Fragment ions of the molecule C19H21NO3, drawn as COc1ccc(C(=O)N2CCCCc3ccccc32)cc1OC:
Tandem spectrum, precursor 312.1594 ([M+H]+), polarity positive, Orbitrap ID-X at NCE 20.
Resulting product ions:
+++ (above 30% of base peak) at m/z 174.0913,312.1596.
++ (5-30%) at m/z 132.0443,146.0599,165.0547.
+ (below 5%) at m/z 146.0962.
